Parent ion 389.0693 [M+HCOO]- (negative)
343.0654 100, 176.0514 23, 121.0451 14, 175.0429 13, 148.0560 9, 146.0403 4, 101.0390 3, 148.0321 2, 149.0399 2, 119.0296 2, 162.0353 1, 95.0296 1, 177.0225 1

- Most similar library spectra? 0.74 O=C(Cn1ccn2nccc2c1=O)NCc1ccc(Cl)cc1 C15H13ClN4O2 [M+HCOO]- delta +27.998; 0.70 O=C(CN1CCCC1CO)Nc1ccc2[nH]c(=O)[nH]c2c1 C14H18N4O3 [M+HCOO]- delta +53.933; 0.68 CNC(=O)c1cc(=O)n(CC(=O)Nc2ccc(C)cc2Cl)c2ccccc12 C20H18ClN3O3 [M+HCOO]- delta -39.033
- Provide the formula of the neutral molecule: C18H14ClFN2O2
- What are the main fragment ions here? 176.0514 C10H7FNO-, 148.0560 C9H7FN-, 146.0403 C9H5FN-
- Functional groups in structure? amide; benzene ring; aryl fluoride; aryl chloride
- Proposed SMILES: Cc1c(Cl)cccc1NC(=O)Cc1cc(-c2ccc(F)cc2)on1
- MS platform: Orbitrap ID-X
- CE: NCE 15/20/60 merged
